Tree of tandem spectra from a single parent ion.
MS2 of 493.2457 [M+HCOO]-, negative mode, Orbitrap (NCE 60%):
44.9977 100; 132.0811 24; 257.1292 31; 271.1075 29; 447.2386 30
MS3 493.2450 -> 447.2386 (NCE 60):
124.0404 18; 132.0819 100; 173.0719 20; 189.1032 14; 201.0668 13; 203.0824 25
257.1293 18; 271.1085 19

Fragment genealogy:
C27H33N4O5- -(CH2O2)-> C26H31N4O3-
Molecular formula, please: C26H32N4O3. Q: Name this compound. 2-METHYL-N-(3-{4-[4-(3-METHYLPHENYL)PIPERAZINE-1-CARBONYL]-2-OXOPYRROLIDIN-1-YL}PHENYL)PROPANAMIDE. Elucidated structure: Cc1cccc(N2CCN(C(=O)C3CC(=O)N(c4cccc(NC(=O)C(C)C)c4)C3)CC2)c1.
